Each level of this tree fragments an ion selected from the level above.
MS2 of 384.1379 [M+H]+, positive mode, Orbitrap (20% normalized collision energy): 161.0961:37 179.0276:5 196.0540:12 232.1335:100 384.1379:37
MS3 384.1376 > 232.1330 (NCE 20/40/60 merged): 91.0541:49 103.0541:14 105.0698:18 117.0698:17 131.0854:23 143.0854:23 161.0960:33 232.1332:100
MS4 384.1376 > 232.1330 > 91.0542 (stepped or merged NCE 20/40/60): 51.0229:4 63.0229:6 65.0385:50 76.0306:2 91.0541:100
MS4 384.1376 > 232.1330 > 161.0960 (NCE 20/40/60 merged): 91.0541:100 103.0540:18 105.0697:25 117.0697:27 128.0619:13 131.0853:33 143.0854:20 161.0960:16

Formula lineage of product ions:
C20H22N3O3S+ -(C6H4N2OS)-> C14H18NO2+ -(C7H11NO2)-> C7H7+
C20H22N3O3S+ -(C6H4N2OS)-> C14H18NO2+ -(C3H5NO)-> C11H13O+
1. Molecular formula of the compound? C20H21N3O3S
2. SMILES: O=C(NCCn1cnc2ccsc2c1=O)C1(c2ccccc2)CCOCC1
